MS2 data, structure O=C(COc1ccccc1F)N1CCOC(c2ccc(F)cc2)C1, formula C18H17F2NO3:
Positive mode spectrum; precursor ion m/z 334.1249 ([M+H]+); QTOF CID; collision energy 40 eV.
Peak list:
# BIG PEAKS [over 30%]
125.040 97.045 [C6H6F+] 109.045 [C7H6F+] 164.087 [C10H11FN+] 150.072 138.072 [C8H9FN+]
